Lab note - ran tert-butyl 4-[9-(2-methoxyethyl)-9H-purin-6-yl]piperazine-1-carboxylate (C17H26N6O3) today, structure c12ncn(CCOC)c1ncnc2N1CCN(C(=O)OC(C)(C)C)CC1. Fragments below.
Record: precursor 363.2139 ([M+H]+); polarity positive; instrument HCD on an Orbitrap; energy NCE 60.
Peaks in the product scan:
(57.0697 183) "C4H9+" | (59.0490 71) "C3H7O+" | (70.0649 180) "C4H8N+" | (136.0616 85) "C5H6N5+" | (162.0773 892) "C7H8N5+" | (188.0932 99) "C9H10N5+" | (194.1039 113) "C8H12N5O+" | (220.1196 999) "C10H14N5O+" | (263.1616 193) "C12H19N6O+"
